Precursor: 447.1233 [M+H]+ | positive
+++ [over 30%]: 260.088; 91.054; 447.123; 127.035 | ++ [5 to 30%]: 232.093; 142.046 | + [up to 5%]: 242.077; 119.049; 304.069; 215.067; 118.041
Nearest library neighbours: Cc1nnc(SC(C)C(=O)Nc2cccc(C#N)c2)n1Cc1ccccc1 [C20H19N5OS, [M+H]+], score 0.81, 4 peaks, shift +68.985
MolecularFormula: C22H15F5N4O
Determine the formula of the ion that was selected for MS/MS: C22H16F5N4O+
Fragmentation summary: 260.088 C15H12F2NO+; 127.035 C7H5F2+; 91.054 C7H7+
What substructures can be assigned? amide; benzene ring; pyridine; imidazole; trifluoromethyl; aryl fluoride
Proposed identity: N-[(2,4-DIFLUOROPHENYL)METHYL]-4-{[2-(TRIFLUOROMETHYL)-3H-IMIDAZO[4,5-B]PYRIDIN-3-YL]METHYL}BENZAMIDE
Translate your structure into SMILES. O=C(NCc1ccc(F)cc1F)c1ccc(Cn2c(C(F)(F)F)nc3cccnc32)cc1
Instrument: Orbitrap ID-X
Which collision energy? merged NCE 20/30/60
